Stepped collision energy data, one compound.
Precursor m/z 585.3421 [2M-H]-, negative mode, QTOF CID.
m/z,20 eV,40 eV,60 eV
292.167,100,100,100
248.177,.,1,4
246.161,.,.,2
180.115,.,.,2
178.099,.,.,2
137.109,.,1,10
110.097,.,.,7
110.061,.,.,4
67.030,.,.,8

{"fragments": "292.167 C15H22N3O3-", "formula": "C15H23N3O3", "smiles": "CCC(CC)n1nccc1C(=O)NC1(C(=O)O)CCCC1"}
